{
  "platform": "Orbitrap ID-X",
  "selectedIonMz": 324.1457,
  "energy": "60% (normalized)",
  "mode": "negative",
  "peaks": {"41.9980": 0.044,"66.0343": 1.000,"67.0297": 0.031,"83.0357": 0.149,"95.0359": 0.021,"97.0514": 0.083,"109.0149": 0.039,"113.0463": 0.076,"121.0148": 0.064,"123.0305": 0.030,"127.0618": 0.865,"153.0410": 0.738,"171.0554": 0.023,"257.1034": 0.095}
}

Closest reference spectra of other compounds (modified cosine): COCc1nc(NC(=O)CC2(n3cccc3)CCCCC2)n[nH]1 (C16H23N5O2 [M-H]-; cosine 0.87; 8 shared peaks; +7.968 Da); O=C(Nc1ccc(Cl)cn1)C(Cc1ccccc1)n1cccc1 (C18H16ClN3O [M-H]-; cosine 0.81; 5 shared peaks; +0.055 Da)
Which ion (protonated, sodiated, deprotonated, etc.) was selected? [M-H]-
Formulas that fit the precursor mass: C14H23ClF3N3 (-0.9 ppm), C17H27NOS2 (-1.3 ppm), C14H25F2NO3S (+2.0 ppm), C17H19N5O2 (-2.8 ppm), C15H18F3N5 (+4.8 ppm); 16 CHNOPSFCl formulas within 5 ppm
So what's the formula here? C17H19N5O2
For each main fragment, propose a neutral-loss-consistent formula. 153.0410 C5H5N4O2-, 127.0618 C4H7N4O-, 66.0343 C4H4N-
Telltale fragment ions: 41.9980 = cyanate
Putative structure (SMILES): COCc1nc(NC(=O)CC(c2ccccc2)n2cccc2)n[nH]1
Proper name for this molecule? N-(3-(methoxymethyl)-1H-1,2,4-triazol-5-yl)-3-phenyl-3-(1H-pyrrol-1-yl)propanamide
